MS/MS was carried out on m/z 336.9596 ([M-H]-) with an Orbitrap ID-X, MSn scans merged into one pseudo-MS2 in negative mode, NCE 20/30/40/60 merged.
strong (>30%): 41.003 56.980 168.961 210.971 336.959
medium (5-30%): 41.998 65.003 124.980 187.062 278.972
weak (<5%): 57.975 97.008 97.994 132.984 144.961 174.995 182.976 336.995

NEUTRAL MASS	337.9684
PRECURSOR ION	C14H7Cl2N2O2S-
FRAGMENTS	210.971 C10H5Cl2O-; 182.976 C9H5Cl2-; 65.003 C4HO-; 41.998 CNO-
DIAGNOSTIC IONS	41.998 = cyanate
FORMULA	C14H8Cl2N2O2S
RDBE	11
GROUPS	amide; benzene ring; furan; thiazole; aryl chloride
SMILES	O=C(Nc1nccs1)c1ccc(-c2ccc(Cl)cc2Cl)o1
